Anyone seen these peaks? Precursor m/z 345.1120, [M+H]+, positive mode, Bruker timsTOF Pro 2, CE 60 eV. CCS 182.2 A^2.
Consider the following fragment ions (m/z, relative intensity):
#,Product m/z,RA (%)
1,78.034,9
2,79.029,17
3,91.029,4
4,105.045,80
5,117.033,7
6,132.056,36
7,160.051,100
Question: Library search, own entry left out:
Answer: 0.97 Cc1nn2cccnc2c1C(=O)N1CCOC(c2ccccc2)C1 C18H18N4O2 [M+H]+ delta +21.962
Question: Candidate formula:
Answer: C17H17ClN4O2
Question: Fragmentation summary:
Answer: 160.051 C8H6N3O+; 132.056 C7H6N3+; 117.033 C8H5O+
Question: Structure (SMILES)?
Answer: Cc1nn2cccnc2c1C(=O)NCC(C)Oc1ccc(Cl)cc1
Question: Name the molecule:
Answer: N-[2-(4-chlorophenoxy)propyl]-2-methylpyrazolo[1,5-a]pyrimidine-3-carboxamide
